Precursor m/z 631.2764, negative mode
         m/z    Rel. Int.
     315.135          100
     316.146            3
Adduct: [2M-H]-
Neutral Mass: 316.1423
Formula: C17H20N2O4
Precursor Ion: C34H39N4O8-
Fragments: 315.135 C17H19N2O4-
Instrument: Bruker timsTOF Pro 2
Collision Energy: 20 eV
Ccs: 246.7
